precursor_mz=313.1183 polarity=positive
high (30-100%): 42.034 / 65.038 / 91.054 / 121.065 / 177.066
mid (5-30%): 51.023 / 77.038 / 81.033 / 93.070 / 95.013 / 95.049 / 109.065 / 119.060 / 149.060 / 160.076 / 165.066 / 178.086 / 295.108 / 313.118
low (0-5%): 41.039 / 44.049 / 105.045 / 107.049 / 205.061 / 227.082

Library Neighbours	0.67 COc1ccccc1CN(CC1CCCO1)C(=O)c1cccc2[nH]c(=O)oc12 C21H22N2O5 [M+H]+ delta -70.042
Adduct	[M+H]+
Candidate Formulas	C17H16N2O4 (+0.1 ppm), C10H22ClN4O3P (-2.5 ppm), C13H20F3O3P (+2.6 ppm), C12H16F4N2O3 (+4.2 ppm), C10H18F6N2S (+4.9 ppm); 25 CHNOPSFCl formulas within 5 ppm
Formula	C17H16N2O4
Fragments	177.066 C9H9N2O2+; 121.065 C8H9O+; 91.054 C7H7+; 65.038 C5H5+; 42.034 C2H4N+
Diagnostic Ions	77.038 = phenyl
Smiles	Cc1ccccc1OCC(=O)NCc1cc(-c2ccco2)on1
Instrument	Orbitrap ID-X, MSn scans merged into one pseudo-MS2
Collision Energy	merged NCE 20/30/40/60
